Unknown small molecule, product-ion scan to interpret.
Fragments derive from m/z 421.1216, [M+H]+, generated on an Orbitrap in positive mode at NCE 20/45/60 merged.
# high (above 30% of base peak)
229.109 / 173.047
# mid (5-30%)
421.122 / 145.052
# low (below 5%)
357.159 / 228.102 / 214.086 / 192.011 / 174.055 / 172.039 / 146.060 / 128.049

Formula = C23H20N2O4S
Groups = ketone; aniline nitrogen; sulfonamide; benzene ring; pyridine; furan
Smiles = CC1(C)CC(=O)c2c(oc3ccc(NS(=O)(=O)c4cccc5cccnc45)cc23)C1
Name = N-(7,7-dimethyl-9-oxo-6,7,8,9-tetrahydrodibenzo[b,d]furan-2-yl)-8-quinolinesulfonamide
